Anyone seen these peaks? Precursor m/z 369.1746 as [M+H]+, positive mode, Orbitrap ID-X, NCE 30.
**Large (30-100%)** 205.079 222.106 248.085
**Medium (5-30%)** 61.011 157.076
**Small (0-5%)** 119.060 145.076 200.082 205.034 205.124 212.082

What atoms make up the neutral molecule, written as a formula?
C20H24N4OS
Elucidated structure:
CSCCC(NC(=O)NCCc1ccccc1)c1nc2ccccc2[nH]1
